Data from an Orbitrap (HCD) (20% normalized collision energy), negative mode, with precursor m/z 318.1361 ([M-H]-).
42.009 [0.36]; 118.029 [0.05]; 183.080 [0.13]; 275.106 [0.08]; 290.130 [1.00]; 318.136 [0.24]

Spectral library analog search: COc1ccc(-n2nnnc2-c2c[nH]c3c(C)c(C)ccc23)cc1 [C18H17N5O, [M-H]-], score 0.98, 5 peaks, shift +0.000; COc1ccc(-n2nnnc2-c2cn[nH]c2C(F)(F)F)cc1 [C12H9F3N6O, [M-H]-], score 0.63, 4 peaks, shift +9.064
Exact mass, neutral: 319.1445
Possible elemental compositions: C12H22ClF4N3 (-1.4 ppm), C10H21N7O3S (+2.2 ppm), C8H23F2N7S2 (+2.9 ppm), C15H18FN5O2 (-3.4 ppm), C16H22N3O2P (-5.0 ppm); 18 CHNOPSFCl formulas within 5 ppm
Suggest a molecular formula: C15H18FN5O2
Major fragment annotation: 118.029 C7H4NO-
Inferred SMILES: O=C1CN(C2CCN(c3ncncc3F)CC2)C(=O)N1C1CC1
